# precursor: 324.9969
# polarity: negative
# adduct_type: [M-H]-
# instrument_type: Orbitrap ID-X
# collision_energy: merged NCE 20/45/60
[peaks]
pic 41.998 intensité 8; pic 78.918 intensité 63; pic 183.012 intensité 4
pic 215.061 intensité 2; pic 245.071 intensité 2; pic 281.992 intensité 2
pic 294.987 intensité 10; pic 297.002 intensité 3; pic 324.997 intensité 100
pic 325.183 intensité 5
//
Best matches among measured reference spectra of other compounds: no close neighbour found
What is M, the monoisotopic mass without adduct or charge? 326.0055
Which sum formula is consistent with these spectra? C16H11BrN2O
Which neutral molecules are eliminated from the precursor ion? CH2O (formaldehyde) to 294.987
Are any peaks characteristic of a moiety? 78.918 = bromide; 41.998 = cyanate
How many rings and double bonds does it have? 12
What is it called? kenpaullone
SMILES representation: c1c(Br)ccc2[nH]c3c(c12)CC(=O)Nc1ccccc1-3
